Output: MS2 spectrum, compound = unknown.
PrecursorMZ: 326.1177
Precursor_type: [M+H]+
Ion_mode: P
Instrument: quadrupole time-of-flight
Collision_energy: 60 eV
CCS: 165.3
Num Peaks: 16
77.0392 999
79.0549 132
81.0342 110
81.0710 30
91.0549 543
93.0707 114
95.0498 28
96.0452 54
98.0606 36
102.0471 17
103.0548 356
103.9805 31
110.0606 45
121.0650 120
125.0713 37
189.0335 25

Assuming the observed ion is [M+H]+, M is 326.1177 - 1.0073 = 325.1104 Da.
Mass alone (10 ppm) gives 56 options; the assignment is C14H19N3O4S, error +2.4 ppm, RDBE 7.
Assign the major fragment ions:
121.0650 C8H9O+, loss of C6H11N3O3S
103.0548 C8H7+, loss of C6H13N3O4S
91.0549 C7H7+, loss of C7H13N3O4S
79.0549 C6H7+, loss of C8H13N3O4S
77.0392 C6H5+, loss of C8H15N3O4S
For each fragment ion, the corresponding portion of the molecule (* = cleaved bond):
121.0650 *CCCC(*)c1ccco1
The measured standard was N-[(3-ethyl-1,2-oxazol-5-yl)methyl]-2-(furan-2-yl)pyrrolidine-1-sulfonamide (C14H19N3O4S), SMILES CCc1cc(CNS(=O)(=O)N2CCCC2c2ccco2)on1.
